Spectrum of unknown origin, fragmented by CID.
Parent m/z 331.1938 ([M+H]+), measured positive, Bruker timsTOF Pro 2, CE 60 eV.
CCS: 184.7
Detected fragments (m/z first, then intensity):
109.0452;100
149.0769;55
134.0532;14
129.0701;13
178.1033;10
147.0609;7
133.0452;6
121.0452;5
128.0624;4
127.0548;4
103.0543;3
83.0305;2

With [M+H]+ as the ion type, we get M = 331.1938 - 1.0073 = 330.1865.
28 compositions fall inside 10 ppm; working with C18H23FN4O (+2.8 ppm; RDBE 9).
The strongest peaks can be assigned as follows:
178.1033 C11H13FN+, loss of C7H11N3O
149.0769 C10H10F+, loss of C8H14N4O
134.0532 C9H7F+, loss of C9H17N4O
129.0701 C10H9+, loss of C8H15FN4O
109.0452 C7H6F+, loss of C11H18N4O; fluorobenzyl
Fragmentation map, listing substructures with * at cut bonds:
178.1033 *CN1CCC(c2cccc(F)c2)C1
149.0769 *CCC(C*)c1cccc(F)c1
109.0452 *C(*)c1cccc(F)c1
Note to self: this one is Cc1nn(C)c(C)c1NC(=O)CN1CCC(c2cccc(F)c2)C1, C18H23FN4O.
